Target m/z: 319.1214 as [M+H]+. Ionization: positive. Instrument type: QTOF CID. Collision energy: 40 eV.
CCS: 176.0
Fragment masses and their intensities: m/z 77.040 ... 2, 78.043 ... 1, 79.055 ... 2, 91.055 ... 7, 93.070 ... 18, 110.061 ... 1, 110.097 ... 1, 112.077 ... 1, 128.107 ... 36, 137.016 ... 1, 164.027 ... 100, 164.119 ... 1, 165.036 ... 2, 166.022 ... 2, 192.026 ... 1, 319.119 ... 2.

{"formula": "C17H19ClN2O2", "smiles": "O=C(Cc1c[nH]c2ccc(Cl)cc12)N1C2CCC1CC(O)C2", "name": "2-(5-chloro-1H-indol-3-yl)-1-{3-hydroxy-8-azabicyclo[3.2.1]octan-8-yl}ethan-1-one"}
